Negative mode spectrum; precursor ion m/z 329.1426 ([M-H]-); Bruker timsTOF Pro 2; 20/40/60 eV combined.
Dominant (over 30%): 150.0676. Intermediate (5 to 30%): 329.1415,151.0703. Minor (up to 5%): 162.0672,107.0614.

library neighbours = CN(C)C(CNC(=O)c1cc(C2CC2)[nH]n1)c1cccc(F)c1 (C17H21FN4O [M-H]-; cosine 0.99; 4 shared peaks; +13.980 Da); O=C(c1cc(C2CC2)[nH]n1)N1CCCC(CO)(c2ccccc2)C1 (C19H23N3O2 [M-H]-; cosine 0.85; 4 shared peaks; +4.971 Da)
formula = C17H19FN4O2
fragments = 150.0676 C7H8N3O-
smiles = NC(=O)C(CNC(=O)c1cc(C2CC2)[nH]n1)Cc1ccc(F)cc1
